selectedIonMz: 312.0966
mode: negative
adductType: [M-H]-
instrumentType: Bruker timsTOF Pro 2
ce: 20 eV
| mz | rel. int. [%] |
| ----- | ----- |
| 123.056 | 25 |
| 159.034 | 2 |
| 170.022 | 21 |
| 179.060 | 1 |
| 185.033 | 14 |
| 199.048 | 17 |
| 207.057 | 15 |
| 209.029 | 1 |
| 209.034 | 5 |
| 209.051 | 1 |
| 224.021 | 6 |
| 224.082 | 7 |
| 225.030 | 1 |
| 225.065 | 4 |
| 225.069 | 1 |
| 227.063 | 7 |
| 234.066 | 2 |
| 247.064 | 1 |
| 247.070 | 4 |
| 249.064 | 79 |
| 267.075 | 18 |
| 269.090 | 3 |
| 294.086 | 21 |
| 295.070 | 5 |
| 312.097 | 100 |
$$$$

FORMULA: C14H14F3N3O2
SMILES: N#Cc1ccc(C(F)(F)F)c(N2CCCC(O)(C(N)=O)C2)c1
